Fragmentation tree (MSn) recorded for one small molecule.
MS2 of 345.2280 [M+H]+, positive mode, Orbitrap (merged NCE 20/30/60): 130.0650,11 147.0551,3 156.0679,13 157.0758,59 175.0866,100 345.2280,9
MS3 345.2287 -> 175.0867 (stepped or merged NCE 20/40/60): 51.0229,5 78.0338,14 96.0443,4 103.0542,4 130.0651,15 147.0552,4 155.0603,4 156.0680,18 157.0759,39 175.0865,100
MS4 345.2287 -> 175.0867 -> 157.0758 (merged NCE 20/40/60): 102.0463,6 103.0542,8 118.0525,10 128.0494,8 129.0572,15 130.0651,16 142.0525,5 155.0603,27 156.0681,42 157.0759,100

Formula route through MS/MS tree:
C19H29N4O2+ -(C9H18N2O)-> C10H11N2O+ -(H2O)-> C10H9N2+
Which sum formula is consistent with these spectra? C19H28N4O2. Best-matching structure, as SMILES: CC(C)C(=O)NC1CCCN(C(=O)c2cccnc2N2CCCC2)C1.
